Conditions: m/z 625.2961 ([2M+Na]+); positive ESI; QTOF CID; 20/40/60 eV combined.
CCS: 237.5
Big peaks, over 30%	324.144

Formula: C15H19N5O2
